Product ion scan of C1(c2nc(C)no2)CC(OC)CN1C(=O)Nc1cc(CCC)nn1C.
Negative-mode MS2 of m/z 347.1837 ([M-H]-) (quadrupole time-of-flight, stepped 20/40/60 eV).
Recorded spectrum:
strong (>30%): 109.041 [C5H5N2O-] 141.068 [C6H9N2O2-]
medium (5-30%): 347.184 [C16H23N6O3-] 182.094 [C8H12N3O2-] 91.030 [C5H3N2-]
weak (<5%): 66.035 [C4H4N-] 263.153 [C13H19N4O2-] 231.125 [C12H15N4O-]
